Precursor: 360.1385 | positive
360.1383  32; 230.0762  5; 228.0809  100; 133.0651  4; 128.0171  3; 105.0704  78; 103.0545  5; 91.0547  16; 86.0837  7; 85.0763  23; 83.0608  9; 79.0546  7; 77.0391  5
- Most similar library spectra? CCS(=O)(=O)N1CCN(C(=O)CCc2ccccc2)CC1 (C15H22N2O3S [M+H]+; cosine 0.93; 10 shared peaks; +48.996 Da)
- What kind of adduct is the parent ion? [M+H]+
- Candidate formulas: C15H22FN3O4S (-0.8 ppm), C12H20F3N3O6 (+2.2 ppm), C18H21N3O3S (+2.4 ppm); 79 CHNOPSFCl formulas within 10 ppm
- Which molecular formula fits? C18H21N3O3S
- What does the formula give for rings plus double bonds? 10
- 2D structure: O=C(CCc1ccccc1)N1CCN(S(=O)(=O)c2cccnc2)CC1
- Instrument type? Bruker timsTOF Pro 2
- Energy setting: stepped 20/40/60 eV
- Collision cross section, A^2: 172.2
